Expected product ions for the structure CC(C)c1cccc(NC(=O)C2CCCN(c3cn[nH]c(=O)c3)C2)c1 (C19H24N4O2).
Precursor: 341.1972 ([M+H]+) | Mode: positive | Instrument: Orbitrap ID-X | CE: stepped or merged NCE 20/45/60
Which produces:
55.054  5%; 67.054  2%; 122.035  2%; 124.050  9%; 138.066  6%
149.083  2%; 150.066  11%; 178.098  89%; 206.093  9%; 341.197  100%
